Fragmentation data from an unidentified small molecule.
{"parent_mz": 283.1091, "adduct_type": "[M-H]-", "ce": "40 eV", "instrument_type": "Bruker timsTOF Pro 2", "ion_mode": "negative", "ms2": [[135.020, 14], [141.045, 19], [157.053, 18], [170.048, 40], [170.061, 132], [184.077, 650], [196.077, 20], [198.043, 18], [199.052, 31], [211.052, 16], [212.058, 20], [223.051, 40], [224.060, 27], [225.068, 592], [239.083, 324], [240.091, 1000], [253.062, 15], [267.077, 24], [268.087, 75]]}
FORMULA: C16H16N2O3
SMILES: COc1c[nH]c(C=Cc2ccc3c(c2)CC(C)O3)nc1=O
